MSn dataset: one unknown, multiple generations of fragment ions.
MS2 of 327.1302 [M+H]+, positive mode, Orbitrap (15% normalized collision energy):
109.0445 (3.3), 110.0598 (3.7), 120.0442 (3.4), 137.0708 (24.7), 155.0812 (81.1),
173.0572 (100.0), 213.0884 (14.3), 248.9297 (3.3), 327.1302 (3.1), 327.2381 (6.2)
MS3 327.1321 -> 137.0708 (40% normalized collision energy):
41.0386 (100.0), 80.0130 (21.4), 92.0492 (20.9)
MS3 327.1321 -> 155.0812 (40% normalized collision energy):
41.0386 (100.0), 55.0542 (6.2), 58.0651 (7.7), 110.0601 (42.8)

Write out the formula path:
C16H18F3N2O2+ -(C9H9F3O)-> C7H9N2O+
C16H18F3N2O2+ -(C9H7F3)-> C7H11N2O2+
{"formula": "C16H17F3N2O2", "smiles": "O=C(NC(CC(F)(F)F)c1ccccc1)C1CC(C2CC2)=NO1"}
